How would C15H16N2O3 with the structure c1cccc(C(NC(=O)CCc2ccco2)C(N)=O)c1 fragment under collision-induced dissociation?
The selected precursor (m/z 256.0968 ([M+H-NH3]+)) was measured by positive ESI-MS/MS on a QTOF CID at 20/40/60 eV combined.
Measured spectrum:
Intense [above 30% of base peak]: 106.0653. Moderate [5-30%]: 81.0337 / 79.0542 / 77.0393. Faint [below 5%]: 146.0606.
